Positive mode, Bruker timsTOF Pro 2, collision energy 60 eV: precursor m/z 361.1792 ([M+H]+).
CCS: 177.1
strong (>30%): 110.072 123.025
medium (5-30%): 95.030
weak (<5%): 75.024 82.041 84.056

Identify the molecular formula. C17H21FN6O2
Calculated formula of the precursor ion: C17H22FN6O2+
Peak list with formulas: 123.025 C7H4FO+; 95.030 C6H4F+
Connectivity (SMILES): CC(NC(=O)N1CCN(C(=O)c2ccc(F)cc2)CC1)c1ncnn1C
